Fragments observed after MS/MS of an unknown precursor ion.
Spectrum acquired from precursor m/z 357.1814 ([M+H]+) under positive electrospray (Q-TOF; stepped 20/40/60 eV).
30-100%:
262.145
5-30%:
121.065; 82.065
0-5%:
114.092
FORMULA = C20H24N2O4
SMILES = COc1ccc(CC(=O)N2CC(OC)CC2COc2cccnc2)cc1
